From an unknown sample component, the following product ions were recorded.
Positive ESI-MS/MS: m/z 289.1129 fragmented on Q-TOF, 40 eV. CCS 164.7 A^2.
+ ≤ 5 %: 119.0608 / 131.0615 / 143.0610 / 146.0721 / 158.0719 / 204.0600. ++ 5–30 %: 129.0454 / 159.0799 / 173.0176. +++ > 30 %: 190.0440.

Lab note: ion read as [M+H]+, so M = 289.1129 - 1.0073 = 288.1056 Da.
Filtering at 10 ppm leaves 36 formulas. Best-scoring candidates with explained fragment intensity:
C9H11F3N8 -0.9 ppm, 100%
C14H16N4OS +4.0 ppm, 100%
C6H12F4N8O -4.8 ppm, 100%
C11H14F2N4O3 +7.7 ppm, 100%
Fragment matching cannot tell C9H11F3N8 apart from C14H16N4OS; the correct formula is C14H16N4OS (+4.0 ppm, RDBE 9).
Going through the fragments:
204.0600 C10H10N3S+, loss of C4H7NO
190.0440 C9H8N3S+, loss of C5H9NO
173.0176 C9H5N2S+, loss of C5H12N2O
129.0454 C8H5N2+, loss of C6H12N2OS
Result: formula C14H16N4OS, SMILES C=CCNC(=O)CSCc1nc(N)c2ccccc2n1
